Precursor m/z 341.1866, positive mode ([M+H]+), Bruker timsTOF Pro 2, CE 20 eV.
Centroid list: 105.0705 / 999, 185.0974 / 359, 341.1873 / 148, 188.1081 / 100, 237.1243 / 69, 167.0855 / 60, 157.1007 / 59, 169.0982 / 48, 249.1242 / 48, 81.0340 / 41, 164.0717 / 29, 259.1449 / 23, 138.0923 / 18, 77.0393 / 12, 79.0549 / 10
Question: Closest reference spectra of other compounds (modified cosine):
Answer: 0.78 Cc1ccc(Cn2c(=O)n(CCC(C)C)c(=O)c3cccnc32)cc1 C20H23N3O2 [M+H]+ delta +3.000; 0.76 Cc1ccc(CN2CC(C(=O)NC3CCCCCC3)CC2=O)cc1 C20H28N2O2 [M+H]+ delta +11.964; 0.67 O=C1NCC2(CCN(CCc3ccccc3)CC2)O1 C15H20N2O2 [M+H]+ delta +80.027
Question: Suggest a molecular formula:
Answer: C20H24N2O3
Question: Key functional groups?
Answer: amide, lactam, benzene ring, furan
Question: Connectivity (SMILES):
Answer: c1(CN(CC)C(=O)C2CCC(=O)N2Cc2ccc(C)cc2)ccoc1
